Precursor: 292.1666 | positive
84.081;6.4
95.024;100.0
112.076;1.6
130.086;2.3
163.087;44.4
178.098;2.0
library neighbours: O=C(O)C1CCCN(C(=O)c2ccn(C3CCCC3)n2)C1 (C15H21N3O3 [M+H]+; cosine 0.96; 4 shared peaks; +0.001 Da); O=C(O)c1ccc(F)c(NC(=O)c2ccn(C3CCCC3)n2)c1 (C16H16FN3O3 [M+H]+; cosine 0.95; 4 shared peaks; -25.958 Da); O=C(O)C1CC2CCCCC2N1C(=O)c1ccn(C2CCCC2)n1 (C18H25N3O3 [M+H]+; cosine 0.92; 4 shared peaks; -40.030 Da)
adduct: [M+H]+
neutral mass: 291.1583
candidate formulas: C14H26ClNO3 (-2.7 ppm), C15H21N3O3 (+3.5 ppm), C15H21F4N (-5.8 ppm), C9H22N7O2P (+7.1 ppm), C12H22F5NO (-9.7 ppm); 16 CHNOPSFCl formulas within 10 ppm
formula: C15H21N3O3
fragments: 163.087 C9H11N2O+, 95.024 C4H3N2O+, 84.081 C5H10N+
smiles: C1CCCC1n1ccc(C(=O)N2CCC(C)(C(=O)O)C2)n1
name: 1-(1-cyclopentyl-1H-pyrazole-3-carbonyl)-3-methylpyrrolidine-3-carboxylic acid
instrument: Bruker timsTOF Pro 2
collision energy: 40 eV
ccs: 169.3
